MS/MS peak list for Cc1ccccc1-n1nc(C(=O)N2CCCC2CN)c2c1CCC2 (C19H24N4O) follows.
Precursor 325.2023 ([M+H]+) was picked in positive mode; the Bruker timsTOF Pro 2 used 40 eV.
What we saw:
84.0816 | 9 [C5H10N+] / 170.0979 | 3 / 225.1032 | 100 [C14H13N2O+] / 243.1137 | 2 / 307.1928 | 6 [C19H23N4+] / 308.1776 | 17 [C19H22N3O+]
